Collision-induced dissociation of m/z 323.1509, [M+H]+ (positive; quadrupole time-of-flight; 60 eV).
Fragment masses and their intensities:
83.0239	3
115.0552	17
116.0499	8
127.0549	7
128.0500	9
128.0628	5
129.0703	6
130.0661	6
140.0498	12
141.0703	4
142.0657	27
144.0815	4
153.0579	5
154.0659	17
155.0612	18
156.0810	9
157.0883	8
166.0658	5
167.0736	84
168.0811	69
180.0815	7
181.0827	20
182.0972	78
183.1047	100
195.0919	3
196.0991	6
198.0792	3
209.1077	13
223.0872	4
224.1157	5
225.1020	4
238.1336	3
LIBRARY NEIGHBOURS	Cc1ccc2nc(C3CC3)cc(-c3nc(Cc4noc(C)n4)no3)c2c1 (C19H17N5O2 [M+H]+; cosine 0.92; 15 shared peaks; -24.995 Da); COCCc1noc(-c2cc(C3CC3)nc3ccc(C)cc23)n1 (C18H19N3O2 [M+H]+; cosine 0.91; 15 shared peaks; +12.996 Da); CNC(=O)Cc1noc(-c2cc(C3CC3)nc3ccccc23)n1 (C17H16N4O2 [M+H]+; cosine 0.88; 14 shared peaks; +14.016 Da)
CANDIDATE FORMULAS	C11H23F4N2O2P (+0.9 ppm), C15H19FN4O3 (-1.5 ppm), C18H18N4O2 (+2.0 ppm), C17H23ClN2O2 (-3.7 ppm), C13H18F4N4O (+6.1 ppm); 39 CHNOPSFCl formulas within 10 ppm
FORMULA	C18H18N4O2
GROUPS	amide; benzene ring; pyridine
SMILES	CNC(=O)Cc1noc(-c2cc(C3CC3)nc3ccc(C)cc23)n1
NAME	2-[5-(2-cyclopropyl-6-methylquinolin-4-yl)-1,2,4-oxadiazol-3-yl]-N-methylacetamide
